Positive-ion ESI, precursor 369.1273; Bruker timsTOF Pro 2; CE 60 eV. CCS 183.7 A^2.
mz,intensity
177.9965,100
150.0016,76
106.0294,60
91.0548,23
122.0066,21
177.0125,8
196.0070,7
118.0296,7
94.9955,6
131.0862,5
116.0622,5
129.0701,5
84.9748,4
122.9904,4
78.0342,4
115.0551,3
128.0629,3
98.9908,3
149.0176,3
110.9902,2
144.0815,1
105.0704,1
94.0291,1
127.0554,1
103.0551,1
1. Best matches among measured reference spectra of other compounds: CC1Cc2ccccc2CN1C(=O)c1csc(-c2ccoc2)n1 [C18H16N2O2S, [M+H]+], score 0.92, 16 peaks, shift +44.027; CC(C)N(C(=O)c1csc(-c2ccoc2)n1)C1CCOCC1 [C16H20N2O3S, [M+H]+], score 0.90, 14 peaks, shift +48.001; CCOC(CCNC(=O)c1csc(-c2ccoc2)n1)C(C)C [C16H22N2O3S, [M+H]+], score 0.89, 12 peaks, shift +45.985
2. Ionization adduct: [M+H]+
3. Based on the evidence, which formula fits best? C20H20N2O3S
4. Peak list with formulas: 177.9965 C8H4NO2S+; 150.0016 C7H4NOS+; 122.0066 C6H4NS+; 106.0294 C6H4NO+; 91.0548 C7H7+
5. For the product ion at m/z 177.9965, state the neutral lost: C12H17NO
6. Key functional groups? amide; benzene ring; morpholine; furan; thiazole
7. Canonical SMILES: O=C(c1csc(-c2ccoc2)n1)N1CCOC(CCc2ccccc2)C1
8. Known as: 4-[2-(furan-3-yl)-1,3-thiazole-4-carbonyl]-2-(2-phenylethyl)morpholine
